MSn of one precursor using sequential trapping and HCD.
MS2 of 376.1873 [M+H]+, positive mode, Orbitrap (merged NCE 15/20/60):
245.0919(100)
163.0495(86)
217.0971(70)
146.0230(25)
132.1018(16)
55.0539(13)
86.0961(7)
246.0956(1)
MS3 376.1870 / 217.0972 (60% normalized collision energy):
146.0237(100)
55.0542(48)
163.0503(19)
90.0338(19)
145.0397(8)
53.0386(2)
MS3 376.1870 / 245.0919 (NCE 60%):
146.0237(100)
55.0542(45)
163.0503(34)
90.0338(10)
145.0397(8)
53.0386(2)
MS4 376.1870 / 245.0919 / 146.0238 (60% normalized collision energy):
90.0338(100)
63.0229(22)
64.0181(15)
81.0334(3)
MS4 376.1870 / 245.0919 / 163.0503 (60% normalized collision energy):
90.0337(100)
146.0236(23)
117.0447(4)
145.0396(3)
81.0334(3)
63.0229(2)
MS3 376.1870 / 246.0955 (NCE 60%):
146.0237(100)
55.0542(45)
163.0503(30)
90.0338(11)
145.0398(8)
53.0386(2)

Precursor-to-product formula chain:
C19H26N3O5+, minus C7H13NO3 gives C12H13N2O2+
C19H26N3O5+, minus C6H13NO2 gives C13H13N2O3+, minus C5H9NO gives C8H4NO2+
C19H26N3O5+, minus C6H13NO2 gives C13H13N2O3+, minus C5H6O gives C8H7N2O2+
1. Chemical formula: C19H25N3O5
2. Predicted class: Organic acids and derivatives > Carboxylic acids and derivatives
3. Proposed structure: CCC(C)C(NC(=O)C(C(C)C)n1c(=O)[nH]c2ccccc2c1=O)C(=O)O
4. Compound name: EiM07-17671
